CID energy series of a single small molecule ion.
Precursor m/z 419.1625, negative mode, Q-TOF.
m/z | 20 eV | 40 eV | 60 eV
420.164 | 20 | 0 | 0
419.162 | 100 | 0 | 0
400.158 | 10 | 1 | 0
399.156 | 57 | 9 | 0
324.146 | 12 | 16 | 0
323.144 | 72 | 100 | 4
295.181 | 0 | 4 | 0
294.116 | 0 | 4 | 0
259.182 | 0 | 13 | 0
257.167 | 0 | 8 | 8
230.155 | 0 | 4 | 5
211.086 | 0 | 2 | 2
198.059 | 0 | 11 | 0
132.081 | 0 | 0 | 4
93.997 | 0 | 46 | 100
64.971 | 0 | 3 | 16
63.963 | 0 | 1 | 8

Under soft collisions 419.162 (C19H26F3N2O3S-) leads; under hard collisions 93.997 (CH4NO2S-) leads.
Adduct	[M-H]-
Fragments	399.156 C19H25F2N2O3S-, 323.144 C16H23N2O3S-, 198.059 C9H12NO2S-, 93.997 CH4NO2S-, 64.971 HO2S-
Formula	C19H27F3N2O3S
Smiles	CNS(=O)(=O)c1cc(C(=O)N(CCC(F)(F)F)C2CCCCC2)cc(C)c1C
